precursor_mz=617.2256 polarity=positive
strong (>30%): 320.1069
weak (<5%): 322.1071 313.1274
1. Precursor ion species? [2M+Na]+
2. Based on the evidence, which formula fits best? C15H17F2NO3
3. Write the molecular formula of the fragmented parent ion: C30H34F4N2NaO6+
4. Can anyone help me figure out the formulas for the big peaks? 320.1069 C15H17F2NNaO3+
5. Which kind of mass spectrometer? Bruker timsTOF Pro 2
6. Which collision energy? 20 eV
7. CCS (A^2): 238.5
